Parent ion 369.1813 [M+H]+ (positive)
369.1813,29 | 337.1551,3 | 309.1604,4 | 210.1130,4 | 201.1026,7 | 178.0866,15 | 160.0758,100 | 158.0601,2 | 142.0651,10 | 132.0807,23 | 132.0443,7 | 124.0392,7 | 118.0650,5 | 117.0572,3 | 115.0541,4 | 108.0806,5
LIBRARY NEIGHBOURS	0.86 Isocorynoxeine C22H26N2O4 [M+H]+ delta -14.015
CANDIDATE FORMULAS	C21H24N2O4 (+1.1 ppm), C13H25F5N2O4 (+1.6 ppm), C13H28N4O6S (+2.9 ppm), C16H25ClN6O2 (+3.5 ppm), C19H29FN2S2 (-4.3 ppm); 30 CHNOPSFCl formulas within 5 ppm
FORMULA	C21H24N2O4
FRAGMENTS	178.0866 C10H12NO2+; 160.0758 C10H10NO+; 142.0651 C10H8N+; 132.0807 C9H10N+; 132.0443 C8H6NO+
CLASS	Organoheterocyclic compounds / Indolizidines
SMILES	COC(=O)C1=COC(C)C2CN3CCC4(C(=O)Nc5ccccc54)C3CC12
NAME	Mitraphylline
MAIN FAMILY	Rubiaceae
INSTRUMENT	Orbitrap ID-X
COLLISION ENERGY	merged NCE 20/45/60
